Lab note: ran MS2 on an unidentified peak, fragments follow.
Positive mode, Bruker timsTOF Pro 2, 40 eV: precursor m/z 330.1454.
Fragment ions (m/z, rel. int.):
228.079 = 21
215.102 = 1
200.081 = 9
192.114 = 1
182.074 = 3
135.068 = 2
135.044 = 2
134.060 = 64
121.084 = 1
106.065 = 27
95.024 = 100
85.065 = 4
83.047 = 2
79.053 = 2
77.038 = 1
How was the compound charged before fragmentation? [M+H]+
Molecular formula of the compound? C17H19N3O4
Annotation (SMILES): n1(C2CCOCC2)ccc(C(=O)Nc2ccc(C)c(C(=O)O)c2)n1
